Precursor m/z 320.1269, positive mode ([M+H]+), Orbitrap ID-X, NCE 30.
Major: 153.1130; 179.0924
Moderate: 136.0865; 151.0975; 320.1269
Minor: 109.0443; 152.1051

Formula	C15H18ClN5O
Rdbe	9
Groups	urea; benzene ring; pyrimidine; aryl chloride
Smiles	Cc1ccc(NC(=O)NCc2ccnc(N(C)C)n2)cc1Cl
